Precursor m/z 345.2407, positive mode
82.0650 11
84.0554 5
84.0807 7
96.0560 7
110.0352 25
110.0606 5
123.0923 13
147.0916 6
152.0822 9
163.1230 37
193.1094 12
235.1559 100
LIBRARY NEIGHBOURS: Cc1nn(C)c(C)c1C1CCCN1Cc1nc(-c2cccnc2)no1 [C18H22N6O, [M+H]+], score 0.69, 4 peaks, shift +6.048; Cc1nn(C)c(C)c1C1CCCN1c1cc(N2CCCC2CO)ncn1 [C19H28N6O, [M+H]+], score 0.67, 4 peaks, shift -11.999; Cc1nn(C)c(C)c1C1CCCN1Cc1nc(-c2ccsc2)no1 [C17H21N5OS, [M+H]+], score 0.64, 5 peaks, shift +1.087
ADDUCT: [M+H]+
NEUTRAL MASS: 344.2325
CANDIDATE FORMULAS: C16H33N4O2P (-2.0 ppm), C18H28N6O (+2.8 ppm), C13H28F4N6 (+6.6 ppm); 17 CHNOPSFCl formulas within 10 ppm
FORMULA: C18H28N6O
PRECURSOR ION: C18H29N6O+
SMILES: Cc1nn(C)c(C)c1C1CCCN1CC(=O)Nc1ccnn1C(C)C
INSTRUMENT: Bruker timsTOF Pro 2
COLLISION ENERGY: stepped 20/40/60 eV
CCS: 187.5
